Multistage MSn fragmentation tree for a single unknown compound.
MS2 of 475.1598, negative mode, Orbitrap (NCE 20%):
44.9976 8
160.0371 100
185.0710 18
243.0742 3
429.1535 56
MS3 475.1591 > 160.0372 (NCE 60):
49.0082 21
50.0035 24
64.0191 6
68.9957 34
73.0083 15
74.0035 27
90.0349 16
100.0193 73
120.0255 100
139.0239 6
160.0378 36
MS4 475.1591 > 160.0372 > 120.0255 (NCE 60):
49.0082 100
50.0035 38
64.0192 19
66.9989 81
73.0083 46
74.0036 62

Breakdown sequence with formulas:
C23H22F3N4O4- -(C16H17N3O4)-> C7H5F3N- -(F2H2)-> C7H3FN-
{"adduct": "[M+HCOO]-", "formula": "C22H21F3N4O2", "smiles": "Cc1ccc(-c2ccc(=O)n(CCCNC(=O)Nc3cccc(C(F)(F)F)c3)n2)cc1"}
